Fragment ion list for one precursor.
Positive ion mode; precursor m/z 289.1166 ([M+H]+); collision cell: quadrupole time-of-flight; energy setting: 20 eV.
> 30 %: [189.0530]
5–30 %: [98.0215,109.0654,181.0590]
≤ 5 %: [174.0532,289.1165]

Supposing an [M+H]+ ion, M works out to 289.1166 - 1.0073 = 288.1093 Da.
Formula: C13H15F3N2O2, +2.6 ppm, RDBE 6 (one of 34 candidates at 10 ppm).
Reading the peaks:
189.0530 C9H8F3O+, loss of C4H8N2O
181.0590 C6H8F3N2O+, loss of C7H8O
109.0654 C7H9O+, loss of C6H7F3N2O
98.0215 C2H3F3N+, loss of C11H13NO2
Which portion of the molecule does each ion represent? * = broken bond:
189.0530 *C(c1ccc(OC)cc1)C(F)(F)F
181.0590 *C(NC(=O)NCC=C)C(F)(F)F
109.0654 *c1ccc(OC)cc1
98.0215 *NC(*)C(F)(F)F
The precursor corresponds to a C13H15F3N2O2 species with structure C=CCNC(=O)NC(c1ccc(OC)cc1)C(F)(F)F.
Isomers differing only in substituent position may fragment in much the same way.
